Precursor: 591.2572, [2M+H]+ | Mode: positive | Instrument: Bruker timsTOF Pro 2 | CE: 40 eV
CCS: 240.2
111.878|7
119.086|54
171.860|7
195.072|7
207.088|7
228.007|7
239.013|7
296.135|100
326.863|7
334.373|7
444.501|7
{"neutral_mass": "295.1242", "formula": "C15H21NO3S", "precursor_ion": "C30H43N2O6S2+", "fragments": "195.072 C10H13NOS+; 119.086 C9H11+", "smiles": "Cc1ccc(C)c(CC(=O)NC2CCCS(=O)(=O)C2)c1"}
